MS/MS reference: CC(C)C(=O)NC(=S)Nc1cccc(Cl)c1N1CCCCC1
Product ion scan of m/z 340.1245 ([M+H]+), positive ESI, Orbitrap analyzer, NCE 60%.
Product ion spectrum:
Tall, >30%: 69.0697 [C5H9+]; 184.9935 [C7H6ClN2S+]; 196.9934 [C8H6ClN2S+]
Medium, 5-30%: 150.0246 [C7H6N2S+]; 153.0213 [C7H6ClN2+]; 253.0562 [C12H14ClN2S+]
Short, <5%: 41.0386 [C3H5+]; 219.0684
